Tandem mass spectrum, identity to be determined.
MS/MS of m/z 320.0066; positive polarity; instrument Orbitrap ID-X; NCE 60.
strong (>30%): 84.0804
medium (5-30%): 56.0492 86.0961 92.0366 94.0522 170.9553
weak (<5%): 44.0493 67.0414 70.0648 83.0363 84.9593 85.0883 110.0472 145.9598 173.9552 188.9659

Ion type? [M+H]+. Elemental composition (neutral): C10H14BrN3O2S. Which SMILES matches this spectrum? Nc1ncc(Br)cc1S(=O)(=O)N1CCCCC1.
